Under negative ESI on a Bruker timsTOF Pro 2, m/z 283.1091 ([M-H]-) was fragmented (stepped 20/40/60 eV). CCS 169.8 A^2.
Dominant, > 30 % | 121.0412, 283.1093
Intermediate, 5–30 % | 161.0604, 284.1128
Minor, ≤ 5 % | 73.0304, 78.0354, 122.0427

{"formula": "C16H16N2O3", "fragments": "161.0604 C10H9O2-; 121.0412 C6H5N2O-; 73.0304 C3H5O2-", "smiles": "CC(C(=O)O)C(NC(=O)c1ccncc1)c1ccccc1", "name": "2-methyl-3-phenyl-3-[(pyridin-4-yl)formamido]propanoic acid"}
